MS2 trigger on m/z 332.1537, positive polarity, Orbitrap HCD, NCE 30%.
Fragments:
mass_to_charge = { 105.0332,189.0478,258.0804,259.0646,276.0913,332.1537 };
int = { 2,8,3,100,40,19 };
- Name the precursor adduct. [M+H]+
- Top-ranked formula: C16H21N5OS
- Putative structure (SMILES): CC(C)(C)NC(=O)CSc1nnc2n1CCN2c1ccccc1
